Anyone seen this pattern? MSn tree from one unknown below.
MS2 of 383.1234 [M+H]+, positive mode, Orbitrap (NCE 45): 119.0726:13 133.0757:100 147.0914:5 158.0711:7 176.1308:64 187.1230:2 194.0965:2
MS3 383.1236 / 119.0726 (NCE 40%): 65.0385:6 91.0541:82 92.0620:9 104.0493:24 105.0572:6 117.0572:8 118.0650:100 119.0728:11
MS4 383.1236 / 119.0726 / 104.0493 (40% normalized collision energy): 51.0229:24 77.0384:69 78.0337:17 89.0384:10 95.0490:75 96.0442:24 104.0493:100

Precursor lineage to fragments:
C18H21F2N2O3S+, minus C10H12F2NO3S gives C8H9N+, minus CH3 gives C7H6N+
What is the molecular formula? C18H20F2N2O3S. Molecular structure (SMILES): CCCN1Cc2cccc(NS(=O)(=O)c3ccccc3OC(F)F)c2C1.
